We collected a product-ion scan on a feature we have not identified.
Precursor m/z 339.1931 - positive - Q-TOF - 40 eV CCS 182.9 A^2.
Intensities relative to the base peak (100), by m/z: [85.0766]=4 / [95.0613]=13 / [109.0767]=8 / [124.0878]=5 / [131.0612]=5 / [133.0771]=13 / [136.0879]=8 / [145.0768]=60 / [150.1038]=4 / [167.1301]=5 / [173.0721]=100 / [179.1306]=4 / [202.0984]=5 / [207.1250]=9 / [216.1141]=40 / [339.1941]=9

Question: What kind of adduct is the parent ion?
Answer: [M+H]+
Question: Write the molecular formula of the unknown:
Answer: C18H22N6O
Question: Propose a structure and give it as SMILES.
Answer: c1cccc2c1nc(C)n2CC(=O)N1CCNCC1c1cnn(C)c1
